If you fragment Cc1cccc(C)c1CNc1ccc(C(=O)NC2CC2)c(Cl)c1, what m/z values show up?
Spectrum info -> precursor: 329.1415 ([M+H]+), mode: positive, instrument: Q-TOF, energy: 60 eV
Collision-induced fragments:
<mass>77.0399 79.0554 91.0554 93.0711 103.0551 104.0628 115.0553 117.0708 119.0866 154.0061</mass>
<h>0.06 0.03 0.36 0.03 0.09 0.09 0.04 0.12 1.00 0.02</h>
<ann>"C6H5+" "" "C7H7+" "C7H9+" "C8H7+" "C8H8+" "C9H7+" "C9H9+" "C9H11+" "C7H5ClNO+"</ann>
CCS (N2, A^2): 186.2
